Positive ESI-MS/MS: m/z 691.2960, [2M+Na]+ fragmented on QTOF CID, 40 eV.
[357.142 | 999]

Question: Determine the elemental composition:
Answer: C17H22N2O5
Question: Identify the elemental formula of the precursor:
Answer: C34H44N4NaO10+
Question: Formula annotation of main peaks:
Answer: 357.142 C17H22N2NaO5+
